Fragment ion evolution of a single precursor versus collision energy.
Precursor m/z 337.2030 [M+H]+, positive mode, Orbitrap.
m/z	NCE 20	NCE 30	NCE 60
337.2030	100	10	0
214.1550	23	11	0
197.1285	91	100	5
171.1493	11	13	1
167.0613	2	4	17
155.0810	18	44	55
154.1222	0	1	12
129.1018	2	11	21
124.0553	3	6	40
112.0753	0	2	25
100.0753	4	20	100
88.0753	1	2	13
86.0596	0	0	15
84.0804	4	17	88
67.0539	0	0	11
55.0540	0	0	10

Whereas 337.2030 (C17H26FN4O2+) is the most intense fragment under gentle conditions, 100.0753 (C5H10NO+) prevails under harsh ones.
- Which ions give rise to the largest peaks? 214.1550 C10H20N3O2+, 197.1285 C10H17N2O2+, 171.1493 C9H19N2O+, 167.0613 C8H8FN2O+, 155.0810 C7H11N2O2+, 154.1222 C9H16NO+, 129.1018 C6H13N2O+, 124.0553 C7H7FN+
- What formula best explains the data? C17H25FN4O2
- Inferred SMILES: CC(NC(=O)N1CC(C)C(N2CCOCC2)C1)c1cncc(F)c1
